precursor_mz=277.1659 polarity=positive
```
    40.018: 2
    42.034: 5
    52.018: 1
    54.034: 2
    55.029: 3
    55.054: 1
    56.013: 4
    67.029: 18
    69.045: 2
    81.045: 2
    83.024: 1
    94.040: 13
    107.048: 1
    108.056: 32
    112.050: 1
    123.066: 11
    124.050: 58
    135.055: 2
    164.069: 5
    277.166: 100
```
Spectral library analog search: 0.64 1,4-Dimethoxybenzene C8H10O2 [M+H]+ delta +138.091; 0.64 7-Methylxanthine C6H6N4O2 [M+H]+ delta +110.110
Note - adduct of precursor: [M+H]+
Candidate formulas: C14H20N4O2 (0.0 ppm), C14H28OS2 (+1.7 ppm), C9H21ClN8 (+3.1 ppm); 6 CHNOPSFCl formulas within 5 ppm
Composition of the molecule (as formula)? C14H20N4O2
Product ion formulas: 164.069 C7H8N4O+, 123.066 C5H7N4+, 67.029 C3H3N2+
Give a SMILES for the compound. n1(C)cncc1-c1noc(CC2CCOC(CC)C2)n1
Which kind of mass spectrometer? Orbitrap ID-X, MSn scans merged into one pseudo-MS2
Collision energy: stepped or merged NCE 20/40/60
